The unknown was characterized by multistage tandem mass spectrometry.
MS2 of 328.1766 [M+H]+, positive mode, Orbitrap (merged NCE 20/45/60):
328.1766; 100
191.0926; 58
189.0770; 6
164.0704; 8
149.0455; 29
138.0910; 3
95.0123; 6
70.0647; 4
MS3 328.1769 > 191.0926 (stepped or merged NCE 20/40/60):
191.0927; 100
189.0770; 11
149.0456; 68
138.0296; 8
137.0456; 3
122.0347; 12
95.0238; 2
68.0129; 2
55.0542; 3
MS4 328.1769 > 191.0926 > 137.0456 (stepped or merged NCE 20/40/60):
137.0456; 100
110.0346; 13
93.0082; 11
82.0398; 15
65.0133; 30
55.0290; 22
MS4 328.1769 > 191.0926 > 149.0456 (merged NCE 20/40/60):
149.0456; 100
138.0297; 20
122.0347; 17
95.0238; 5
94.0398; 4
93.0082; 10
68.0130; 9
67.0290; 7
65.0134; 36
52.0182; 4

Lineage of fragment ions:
C17H22N5O2+ -(C8H11NO)-> C9H11N4O+ -(C4H6)-> C5H5N4O+
C17H22N5O2+ -(C8H11NO)-> C9H11N4O+ -(C3H6)-> C6H5N4O+
Question: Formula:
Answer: C17H21N5O2
Question: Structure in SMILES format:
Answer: COc1ccc(C)cc1NC(=O)Nc1cnc(N2CCCC2)nc1
